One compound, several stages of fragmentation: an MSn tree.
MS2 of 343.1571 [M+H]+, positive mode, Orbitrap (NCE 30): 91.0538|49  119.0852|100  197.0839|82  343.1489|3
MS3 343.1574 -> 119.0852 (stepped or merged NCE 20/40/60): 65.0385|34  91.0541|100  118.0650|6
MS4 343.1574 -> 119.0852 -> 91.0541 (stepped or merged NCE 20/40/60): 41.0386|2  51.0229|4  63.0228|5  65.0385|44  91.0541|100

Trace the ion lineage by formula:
C20H24ClN2O+ -(C11H13ClN2O)-> C9H11+ -(C2H4)-> C7H7+
formula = C20H23ClN2O
smiles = c1c(Cl)cccc1N1CCN(C(=O)C(CC)c2ccccc2)CC1
